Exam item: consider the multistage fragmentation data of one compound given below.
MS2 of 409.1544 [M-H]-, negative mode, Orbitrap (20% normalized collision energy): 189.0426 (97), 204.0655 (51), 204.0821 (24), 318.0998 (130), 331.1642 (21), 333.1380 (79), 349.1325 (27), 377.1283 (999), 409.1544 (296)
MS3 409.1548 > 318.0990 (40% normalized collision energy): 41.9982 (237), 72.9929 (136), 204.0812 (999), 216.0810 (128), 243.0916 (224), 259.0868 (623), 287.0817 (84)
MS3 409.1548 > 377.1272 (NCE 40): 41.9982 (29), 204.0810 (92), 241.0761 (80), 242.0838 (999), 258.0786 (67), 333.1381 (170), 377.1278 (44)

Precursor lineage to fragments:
C26H21N2O3- -(C7H7)-> C19H14N2O3-
C26H21N2O3- -(CH4O)-> C25H17N2O2-
FORMULA	C26H22N2O3
CLASS	Carboxylic acids and derivatives / Amino acids, peptides, and analogues
SMILES	COC(=O)C(Cc1ccccc1)NC(=O)c1cc(-c2ccccc2)nc2ccccc12
